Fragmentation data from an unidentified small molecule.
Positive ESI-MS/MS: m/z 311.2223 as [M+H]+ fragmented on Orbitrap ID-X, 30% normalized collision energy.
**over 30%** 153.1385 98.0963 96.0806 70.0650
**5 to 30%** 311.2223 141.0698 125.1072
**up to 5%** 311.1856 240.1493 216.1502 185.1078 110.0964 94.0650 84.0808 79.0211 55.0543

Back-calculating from [M+H]+, 311.2223 - 1.0073 yields a neutral mass of 310.2150 Da.
Even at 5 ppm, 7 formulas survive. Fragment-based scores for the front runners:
C11H30N6O2S -0.2 ppm, 58%
C9H24F2N10 -1.0 ppm, 93%
C19H26N4 -2.3 ppm, 99%
Record: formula C19H26N4; mass accuracy -2.3 ppm; RDBE 9; chosen by fragment support.
Fragment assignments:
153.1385 C9H17N2+, loss of C10H10N2
125.1072 C7H13N2+, loss of C12H14N2
110.0964 C7H12N+, loss of C12H15N3
98.0963 C6H12N+, loss of C13H15N3
96.0806 C6H10N+, loss of C13H17N3
70.0650 C4H8N+, loss of C15H19N3
Note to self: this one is CN1CCC(N2CC(n3c(C4CC4)nc4ccccc43)C2)CC1, C19H26N4.
